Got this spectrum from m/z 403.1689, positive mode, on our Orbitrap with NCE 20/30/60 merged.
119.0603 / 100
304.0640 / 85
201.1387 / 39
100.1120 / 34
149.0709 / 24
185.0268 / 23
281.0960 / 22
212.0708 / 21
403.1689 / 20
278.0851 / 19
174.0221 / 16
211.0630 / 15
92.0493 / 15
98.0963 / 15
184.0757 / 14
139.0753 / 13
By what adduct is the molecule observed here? [M+H]+. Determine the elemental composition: C21H26N2O4S. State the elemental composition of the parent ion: C21H27N2O4S+. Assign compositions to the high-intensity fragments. 304.0640 C15H14NO4S+, 201.1387 C13H17N2+, 149.0709 C8H9N2O+, 119.0603 C7H7N2+, 100.1120 C6H14N+. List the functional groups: amide, aniline nitrogen, sulfonamide, benzene ring. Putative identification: N-cyclohexyl-2-{[(4-ethoxyphenyl)sulfonyl]amino}benzamide. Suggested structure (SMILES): c1cc(OCC)ccc1S(=O)(=O)Nc1ccccc1C(=O)NC1CCCCC1.
